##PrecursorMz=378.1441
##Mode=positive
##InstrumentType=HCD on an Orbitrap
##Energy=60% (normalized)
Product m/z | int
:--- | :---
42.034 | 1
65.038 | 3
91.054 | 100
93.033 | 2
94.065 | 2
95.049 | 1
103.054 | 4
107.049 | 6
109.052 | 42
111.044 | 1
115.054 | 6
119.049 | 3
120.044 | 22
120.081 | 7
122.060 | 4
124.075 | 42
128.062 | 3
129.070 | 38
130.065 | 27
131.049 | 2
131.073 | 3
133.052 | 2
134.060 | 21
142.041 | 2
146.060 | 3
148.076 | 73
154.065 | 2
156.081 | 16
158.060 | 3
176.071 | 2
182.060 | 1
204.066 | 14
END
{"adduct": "[M+H]+", "formula": "C21H19N3O4", "precursor_ion": "C21H20N3O4+", "fragments": "148.076 C9H10NO+; 130.065 C9H8N+; 124.075 C7H10NO+; 109.052 C6H7NO+; 91.054 C7H7+", "groups": "amide; lactam; benzene ring", "smiles": "CN1C(=O)C(NC(=O)c2cc(Cc3ccccc3)on2)COc2ccccc21"}
